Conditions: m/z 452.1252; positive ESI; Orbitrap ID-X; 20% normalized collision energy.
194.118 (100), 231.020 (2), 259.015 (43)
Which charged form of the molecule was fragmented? [M+H]+
Formula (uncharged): C21H20F3N3O3S
Which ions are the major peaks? 259.015 C10H6F3N2OS+, 194.118 C11H16NO2+
Proposed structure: COc1cc2c(cc1OC)CN(C(=O)CSc1nc(C)cc(C(F)(F)F)c1C#N)CC2
